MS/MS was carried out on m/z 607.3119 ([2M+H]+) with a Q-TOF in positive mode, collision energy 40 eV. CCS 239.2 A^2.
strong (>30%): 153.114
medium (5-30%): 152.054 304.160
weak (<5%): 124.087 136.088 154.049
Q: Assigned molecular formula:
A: C15H21N5S
Q: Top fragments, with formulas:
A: 304.160 C15H22N5S+, 153.114 C7H13N4+, 152.054 C8H10NS+, 136.088 C7H10N3+
Q: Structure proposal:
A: n12c(nnc1CNC1CCCc3nc(C)sc31)CCCC2
